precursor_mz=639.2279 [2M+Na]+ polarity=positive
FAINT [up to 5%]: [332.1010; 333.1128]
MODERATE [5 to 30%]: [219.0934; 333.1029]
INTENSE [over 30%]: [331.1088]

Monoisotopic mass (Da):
308.1195
Which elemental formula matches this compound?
C15H20N2O3S
Peak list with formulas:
331.1088 C15H20N2NaO3S+; 219.0934 C10H16N2NaS+
Key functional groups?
carboxylic acid, amide, thiazole
Predicted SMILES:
O=C(O)C1CC1C(=O)NCCCc1nc2c(s1)CCCC2
What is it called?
2-{[3-(4,5,6,7-tetrahydro-1,3-benzothiazol-2-yl)propyl]carbamoyl}cyclopropane-1-carboxylic acid
Instrument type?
Bruker timsTOF Pro 2
CE:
stepped 20/40/60 eV
Collision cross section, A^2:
234.2
